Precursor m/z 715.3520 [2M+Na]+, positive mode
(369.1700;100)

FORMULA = C18H23FN4O2
INSTRUMENT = Bruker timsTOF Pro 2
COLLISION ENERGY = 20/40/60 eV combined
CCS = 250.7
